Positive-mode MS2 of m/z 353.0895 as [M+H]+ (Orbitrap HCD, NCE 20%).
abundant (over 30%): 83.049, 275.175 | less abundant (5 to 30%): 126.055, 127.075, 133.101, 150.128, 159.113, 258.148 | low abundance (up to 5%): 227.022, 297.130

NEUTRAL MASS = 352.0826
CANDIDATE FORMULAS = C18H8N8O (+0.3 ppm), C19H22Cl2S (+0.8 ppm), C11H22F2O6S2 (-1.0 ppm), C16H17ClN2O5 (-1.1 ppm), C17H13ClN6O (-4.9 ppm); 61 CHNOPSFCl formulas within 5 ppm
FORMULA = C16H17ClN2O5
